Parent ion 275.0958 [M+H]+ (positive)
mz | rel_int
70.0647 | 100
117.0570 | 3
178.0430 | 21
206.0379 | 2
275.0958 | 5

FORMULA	C13H14N4OS
PRECURSOR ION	C13H15N4OS+
SMILES	O=C(Nc1snnc1-c1ccccc1)C1CCCN1
INSTRUMENT	Orbitrap ID-X
COLLISION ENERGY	NCE 30%
